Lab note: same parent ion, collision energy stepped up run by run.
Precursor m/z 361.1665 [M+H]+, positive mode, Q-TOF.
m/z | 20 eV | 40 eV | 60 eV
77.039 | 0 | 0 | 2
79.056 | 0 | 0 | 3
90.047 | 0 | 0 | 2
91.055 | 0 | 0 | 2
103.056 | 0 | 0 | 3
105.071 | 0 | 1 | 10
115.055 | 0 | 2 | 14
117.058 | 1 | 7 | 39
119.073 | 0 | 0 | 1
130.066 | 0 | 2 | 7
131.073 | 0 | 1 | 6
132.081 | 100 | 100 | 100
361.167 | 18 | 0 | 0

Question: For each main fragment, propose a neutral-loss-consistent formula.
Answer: 132.081 C9H10N+, 117.058 C8H7N+, 115.055 C9H7+, 105.071 C8H9+
Question: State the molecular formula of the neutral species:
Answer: C21H20N4O2
Question: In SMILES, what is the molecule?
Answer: Cc1cc(Oc2ncccn2)ccc1NC(=O)CN1CCc2ccccc21
